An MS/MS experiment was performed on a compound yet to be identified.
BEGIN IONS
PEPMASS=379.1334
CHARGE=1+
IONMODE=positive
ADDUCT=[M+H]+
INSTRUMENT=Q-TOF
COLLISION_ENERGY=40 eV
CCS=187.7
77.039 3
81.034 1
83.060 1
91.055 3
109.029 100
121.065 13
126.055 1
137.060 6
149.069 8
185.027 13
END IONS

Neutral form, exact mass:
378.1249
Product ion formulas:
185.027 C8H9O3S+; 137.060 C8H9O2+; 121.065 C8H9O+; 109.029 C6H5O2+
Peak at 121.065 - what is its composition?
C8H9O+
From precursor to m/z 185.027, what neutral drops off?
C10H14N2O2
Formula:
C18H22N2O5S
Functional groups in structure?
amide; sulfonamide; benzene ring; piperazine; furan
Propose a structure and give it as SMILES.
CCOc1ccc(S(=O)(=O)N2CCN(C(=O)c3occc3C)CC2)cc1
Any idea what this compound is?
1-(4-ethoxybenzenesulfonyl)-4-(3-methylfuran-2-carbonyl)piperazine
